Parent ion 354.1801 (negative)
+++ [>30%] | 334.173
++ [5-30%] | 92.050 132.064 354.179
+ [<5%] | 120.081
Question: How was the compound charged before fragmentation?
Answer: [M-H]-
Question: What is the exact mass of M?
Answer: 355.1871
Question: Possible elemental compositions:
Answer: C18H24F3N3O (+0.6 ppm), C16H29N5S2 (+2.6 ppm), C15H25N5O5 (+5.1 ppm), C16H32ClFNO2P (+8.6 ppm); 41 CHNOPSFCl formulas within 10 ppm
Question: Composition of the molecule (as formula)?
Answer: C18H24F3N3O
Question: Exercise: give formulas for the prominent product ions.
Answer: 334.173 C18H22F2N3O-, 132.064 C6H8F2N-, 120.081 C8H10N-, 92.050 C6H6N-
Question: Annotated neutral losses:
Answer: FH (hydrogen fluoride) to 334.173
Question: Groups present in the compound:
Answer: aniline nitrogen, urea, benzene ring, piperidine, trifluoromethyl
Question: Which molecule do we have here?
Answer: N-(1-phenylpiperidin-4-yl)-3-(trifluoromethyl)piperidine-1-carboxamide
Question: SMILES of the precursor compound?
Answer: C(F)(F)(F)C1CCCN(C(=O)NC2CCN(c3ccccc3)CC2)C1
Question: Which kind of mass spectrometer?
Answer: Bruker timsTOF Pro 2
Question: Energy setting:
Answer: 20/40/60 eV combined
Question: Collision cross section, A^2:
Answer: 187.0
